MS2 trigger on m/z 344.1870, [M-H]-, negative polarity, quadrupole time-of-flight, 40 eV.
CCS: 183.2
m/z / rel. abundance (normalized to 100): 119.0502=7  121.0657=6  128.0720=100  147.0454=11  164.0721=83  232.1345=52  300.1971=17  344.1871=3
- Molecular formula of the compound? C20H27NO4
- Top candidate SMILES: CC1(C(=O)O)CCN(C(=O)CCc2cccc(OC3CCCC3)c2)C1
- What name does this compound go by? 1-{3-[3-(cyclopentyloxy)phenyl]propanoyl}-3-methylpyrrolidine-3-carboxylic acid
